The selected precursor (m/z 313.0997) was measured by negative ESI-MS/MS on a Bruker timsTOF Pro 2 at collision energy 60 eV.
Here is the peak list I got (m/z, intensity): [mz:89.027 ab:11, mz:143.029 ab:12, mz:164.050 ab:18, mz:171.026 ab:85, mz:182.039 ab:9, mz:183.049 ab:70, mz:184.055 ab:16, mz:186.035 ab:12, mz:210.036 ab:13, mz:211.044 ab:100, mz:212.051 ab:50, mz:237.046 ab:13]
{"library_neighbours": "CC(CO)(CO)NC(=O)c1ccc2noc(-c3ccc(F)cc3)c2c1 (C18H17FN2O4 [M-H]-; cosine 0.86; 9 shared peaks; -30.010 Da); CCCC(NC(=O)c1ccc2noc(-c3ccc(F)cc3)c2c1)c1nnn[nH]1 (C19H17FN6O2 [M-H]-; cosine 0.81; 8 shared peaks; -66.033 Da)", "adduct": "[M-H]-", "neutral_mass": "314.1067", "formula": "C17H15FN2O3", "fragments": "211.044 C13H6FNO-, 210.036 C13H5FNO-, 182.039 C12H5FN-, 164.050 C12H6N-", "rdbe": "11", "smiles": "CC(CO)NC(=O)c1ccc2noc(-c3ccc(F)cc3)c2c1"}
